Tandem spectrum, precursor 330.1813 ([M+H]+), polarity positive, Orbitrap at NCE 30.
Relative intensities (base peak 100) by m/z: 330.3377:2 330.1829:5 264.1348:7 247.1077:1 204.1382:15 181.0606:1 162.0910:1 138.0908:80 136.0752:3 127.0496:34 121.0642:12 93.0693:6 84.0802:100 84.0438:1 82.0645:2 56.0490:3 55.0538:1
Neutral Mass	329.1739
Candidate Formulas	C9H25FN7O3P (-0.1 ppm), C18H23N3O3 (+0.2 ppm), C12H29Cl2N5O (-2.7 ppm), C15H30ClF2NS (-4.7 ppm), C16H28NO4P (-4.8 ppm); 18 CHNOPSFCl formulas within 5 ppm
Formula	C18H23N3O3
Fragments	138.0908 C8H12NO+; 127.0496 C5H7N2O2+; 84.0802 C5H10N+
Smiles	C12C=CC(C1)CC2C(=O)N1CCC(Oc2ncc(OC)cn2)CC1
